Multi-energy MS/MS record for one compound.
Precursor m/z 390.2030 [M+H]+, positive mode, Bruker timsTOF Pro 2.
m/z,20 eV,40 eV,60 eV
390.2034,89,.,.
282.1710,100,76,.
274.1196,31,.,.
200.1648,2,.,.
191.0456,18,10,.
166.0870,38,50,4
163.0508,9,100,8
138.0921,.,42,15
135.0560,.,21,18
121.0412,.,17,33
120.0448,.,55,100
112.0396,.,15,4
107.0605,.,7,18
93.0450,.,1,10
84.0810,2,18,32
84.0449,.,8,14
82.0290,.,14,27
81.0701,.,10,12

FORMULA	C20H27N3O5
NAME	3-[3-(furan-2-yl)-1,2,4-oxadiazol-5-yl]-1-{4-[(oxan-2-yl)methoxy]piperidin-1-yl}propan-1-one
SMILES	O=C(CCc1nc(-c2ccco2)no1)N1CCC(OCC2CCCCO2)CC1
